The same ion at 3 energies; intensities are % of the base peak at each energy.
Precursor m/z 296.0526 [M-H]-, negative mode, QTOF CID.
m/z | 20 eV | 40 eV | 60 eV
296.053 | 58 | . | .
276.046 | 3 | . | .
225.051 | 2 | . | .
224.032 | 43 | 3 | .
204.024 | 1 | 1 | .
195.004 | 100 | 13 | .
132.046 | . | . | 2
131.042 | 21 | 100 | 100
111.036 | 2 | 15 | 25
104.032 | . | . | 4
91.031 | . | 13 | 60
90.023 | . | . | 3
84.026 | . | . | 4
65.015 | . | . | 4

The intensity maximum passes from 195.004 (C5H5F2N2O2S-) at low energy to 131.042 (C5H5F2N2-) at high energy.
1. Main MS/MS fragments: 224.032 C6H8F2N3O2S-, 195.004 C5H5F2N2O2S-, 131.042 C5H5F2N2-, 111.036 C5H4FN2-, 91.031 C5H3N2-
2. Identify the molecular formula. C9H13F2N3O4S
3. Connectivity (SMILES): c1nn(CC(F)F)cc1S(=O)(=O)N(C)C(C)C(=O)O
4. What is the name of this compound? 2-[N-methyl-1-(2,2-difluoroethyl)-1H-pyrazole-4-sulfonamido]propanoic acid
